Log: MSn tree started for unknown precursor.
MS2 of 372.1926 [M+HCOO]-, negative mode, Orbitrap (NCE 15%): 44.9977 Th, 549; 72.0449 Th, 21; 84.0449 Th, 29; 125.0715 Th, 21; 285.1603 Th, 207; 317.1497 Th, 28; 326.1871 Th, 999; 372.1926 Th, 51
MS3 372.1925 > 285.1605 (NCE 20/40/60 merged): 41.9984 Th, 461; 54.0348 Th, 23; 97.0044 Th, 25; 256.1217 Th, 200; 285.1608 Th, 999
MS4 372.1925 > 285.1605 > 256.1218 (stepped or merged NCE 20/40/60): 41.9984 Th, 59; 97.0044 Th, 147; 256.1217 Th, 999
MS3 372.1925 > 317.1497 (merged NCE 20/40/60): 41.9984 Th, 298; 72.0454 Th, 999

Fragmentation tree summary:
C20H26N3O4- -(C3H5NO2)-> C17H21N2O2- -(C2H5)-> C15H16N2O2-
C20H26N3O4- -(C3H5N)-> C17H21N2O4-
Identify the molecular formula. C19H25N3O2. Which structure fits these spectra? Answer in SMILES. CCc1onc(C)c1NC(=O)NCC1CCc2ccccc2CC1.
